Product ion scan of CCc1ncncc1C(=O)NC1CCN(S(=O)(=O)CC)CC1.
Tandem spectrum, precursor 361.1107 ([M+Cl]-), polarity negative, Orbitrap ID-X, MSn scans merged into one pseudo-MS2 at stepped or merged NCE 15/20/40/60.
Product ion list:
41.9982; 3 | 61.9878; 3 | 63.9622; 8 | 79.0300; 12 |
93.0015; 13 | 105.0459; 2 | 107.0615; 63 | 108.0124; 3 |
125.0721; 2 | 161.0390; 3 | 233.1406; 42 | 325.1338; 100 |
361.1108; 59
